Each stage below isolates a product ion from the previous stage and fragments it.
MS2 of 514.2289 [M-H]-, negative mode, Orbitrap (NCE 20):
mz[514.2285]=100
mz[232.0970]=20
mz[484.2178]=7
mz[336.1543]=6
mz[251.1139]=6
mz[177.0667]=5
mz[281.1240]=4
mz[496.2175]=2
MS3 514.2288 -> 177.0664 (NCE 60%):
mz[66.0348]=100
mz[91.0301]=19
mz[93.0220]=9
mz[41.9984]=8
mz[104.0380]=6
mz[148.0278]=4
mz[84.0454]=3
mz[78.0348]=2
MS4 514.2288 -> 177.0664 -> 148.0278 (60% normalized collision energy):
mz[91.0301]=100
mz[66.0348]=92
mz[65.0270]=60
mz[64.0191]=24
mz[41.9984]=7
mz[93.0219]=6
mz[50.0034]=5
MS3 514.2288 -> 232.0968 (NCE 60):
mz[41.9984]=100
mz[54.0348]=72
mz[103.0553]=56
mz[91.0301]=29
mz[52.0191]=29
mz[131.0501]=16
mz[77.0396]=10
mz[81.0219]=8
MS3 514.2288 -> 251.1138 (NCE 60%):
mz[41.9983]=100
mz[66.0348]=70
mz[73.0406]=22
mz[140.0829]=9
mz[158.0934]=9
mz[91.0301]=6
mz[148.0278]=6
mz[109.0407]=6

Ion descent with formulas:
C25H32N5O7- -(C16H23N3O5)-> C9H9N2O2- -(C2H5)-> C7H4N2O2-
C25H32N5O7- -(C12H18N4O4)-> C13H14NO3-
formula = C25H33N5O7
name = Asterinin D
smiles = CCC(NC(=O)CC(NC(=O)C(CO)NC(=O)C(CC)NC(=O)c1ccc[nH]1)c1ccccc1)C(=O)O
reported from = Aster tataricus
